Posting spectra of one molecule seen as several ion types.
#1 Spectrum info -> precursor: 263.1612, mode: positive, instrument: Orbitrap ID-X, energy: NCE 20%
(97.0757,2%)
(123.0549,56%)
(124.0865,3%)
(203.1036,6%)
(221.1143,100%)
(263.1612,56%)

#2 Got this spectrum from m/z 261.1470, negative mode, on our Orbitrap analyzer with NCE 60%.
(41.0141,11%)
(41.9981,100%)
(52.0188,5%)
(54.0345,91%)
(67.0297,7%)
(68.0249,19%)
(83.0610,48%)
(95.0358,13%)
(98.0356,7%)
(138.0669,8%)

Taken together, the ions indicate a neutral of 262.1539 from 263.1612 as [M+H]+, 262.1543 from 261.1470 as [M-H]-.
FORMULA	C12H18N6O
FRAGMENTS	from the [M-H]- precursor, 138.0669 C6H8N3O-; 95.0358 C3H3N4-; 83.0610 C4H7N2-; 68.0249 C2H2N3-; 41.9981 CNO-
SMILES	Cc1cc(C(=O)NCc2nncn2C(C)C)n(C)n1
